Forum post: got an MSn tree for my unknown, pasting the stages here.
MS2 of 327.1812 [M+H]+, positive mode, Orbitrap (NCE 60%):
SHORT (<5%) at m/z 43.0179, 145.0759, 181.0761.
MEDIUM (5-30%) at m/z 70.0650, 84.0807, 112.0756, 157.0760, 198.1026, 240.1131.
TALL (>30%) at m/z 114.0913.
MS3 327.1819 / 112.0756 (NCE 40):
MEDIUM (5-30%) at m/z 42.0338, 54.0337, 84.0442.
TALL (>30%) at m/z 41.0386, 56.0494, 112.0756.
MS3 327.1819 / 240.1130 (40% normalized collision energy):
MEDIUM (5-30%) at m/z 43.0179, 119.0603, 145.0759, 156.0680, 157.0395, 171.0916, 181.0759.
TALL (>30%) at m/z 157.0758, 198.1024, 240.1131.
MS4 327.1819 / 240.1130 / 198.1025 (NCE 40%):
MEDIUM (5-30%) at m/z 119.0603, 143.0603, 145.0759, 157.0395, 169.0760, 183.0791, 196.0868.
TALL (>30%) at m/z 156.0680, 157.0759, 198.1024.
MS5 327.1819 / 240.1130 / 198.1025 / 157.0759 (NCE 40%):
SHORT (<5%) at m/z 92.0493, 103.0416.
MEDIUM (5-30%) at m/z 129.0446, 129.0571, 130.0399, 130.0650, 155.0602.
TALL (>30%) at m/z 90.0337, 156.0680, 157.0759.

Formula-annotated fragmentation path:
C18H23N4O2+, minus C12H13N3O gives C6H10NO+
C18H23N4O2+, minus C4H9NO gives C14H14N3O+, minus C2H2O gives C12H12N3+, minus C2H3N gives C10H9N2+
formula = C18H22N4O2
smiles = c12ccccc1n(CCN1CCOCC1)c1c(C(C)=O)c(C)nn21
